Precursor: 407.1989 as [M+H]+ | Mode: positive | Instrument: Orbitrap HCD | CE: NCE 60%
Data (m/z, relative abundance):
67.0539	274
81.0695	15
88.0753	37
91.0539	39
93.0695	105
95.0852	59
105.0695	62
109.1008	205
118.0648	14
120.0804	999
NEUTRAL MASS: 406.1926
PRECURSOR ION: C21H31N2O4S+
FORMULA: C21H30N2O4S
GROUPS: amide, sulfonamide, benzene ring, morpholine
SMILES: O=C(CC1CC2CCC1C2)NCc1ccccc1CS(=O)(=O)N1CCOCC1
